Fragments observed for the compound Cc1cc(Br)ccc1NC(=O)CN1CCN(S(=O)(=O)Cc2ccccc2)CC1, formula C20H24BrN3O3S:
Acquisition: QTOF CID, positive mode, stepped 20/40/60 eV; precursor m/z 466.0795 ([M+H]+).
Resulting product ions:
[91.054]=100|[466.080]=24|[253.100]=11|[97.076]=10|[189.139]=8|
[99.092]=8|[402.117]=7|[310.054]=3|[84.068]=2
Collision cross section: 208.2
